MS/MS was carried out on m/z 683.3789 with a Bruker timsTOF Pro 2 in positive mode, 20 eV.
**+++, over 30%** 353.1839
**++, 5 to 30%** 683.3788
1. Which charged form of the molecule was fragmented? [2M+Na]+
2. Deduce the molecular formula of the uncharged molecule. C19H26N2O3
